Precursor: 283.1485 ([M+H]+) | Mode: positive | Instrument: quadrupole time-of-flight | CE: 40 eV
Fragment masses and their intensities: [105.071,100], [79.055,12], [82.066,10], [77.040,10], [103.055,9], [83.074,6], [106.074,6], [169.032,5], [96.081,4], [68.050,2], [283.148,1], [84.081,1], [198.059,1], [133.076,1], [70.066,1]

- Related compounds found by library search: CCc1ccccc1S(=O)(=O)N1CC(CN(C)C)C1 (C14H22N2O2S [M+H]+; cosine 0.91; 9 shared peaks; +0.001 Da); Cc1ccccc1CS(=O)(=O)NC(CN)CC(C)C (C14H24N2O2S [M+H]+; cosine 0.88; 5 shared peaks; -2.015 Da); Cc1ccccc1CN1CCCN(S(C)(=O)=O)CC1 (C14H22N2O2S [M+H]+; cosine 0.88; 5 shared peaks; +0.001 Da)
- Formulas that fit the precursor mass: C9H17F3N6O (-1.3 ppm), C14H19F5 (+1.9 ppm), C14H22N2O2S (+3.6 ppm); 23 CHNOPSFCl formulas within 10 ppm
- Deduce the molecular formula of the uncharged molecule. C14H22N2O2S
- Which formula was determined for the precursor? C14H23N2O2S+
- SMILES: CNCC1CCN(S(=O)(=O)c2cc(C)ccc2C)C1
- Name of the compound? {[1-(2,5-dimethylbenzenesulfonyl)pyrrolidin-3-yl]methyl}(methyl)amine
